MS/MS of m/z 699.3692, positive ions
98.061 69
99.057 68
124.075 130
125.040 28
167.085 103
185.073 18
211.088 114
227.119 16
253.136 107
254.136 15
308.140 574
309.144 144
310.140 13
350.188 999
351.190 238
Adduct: [2M+H]+
Formula: C18H24FN3O3
Groups: urea, benzene ring, aryl fluoride
Smiles: Cc1noc(C)c1C(C)NC(=O)NCc1ccc(OC(C)C)c(F)c1
Instrument: Bruker timsTOF Pro 2
Collision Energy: 40 eV
Ccs: 254.1
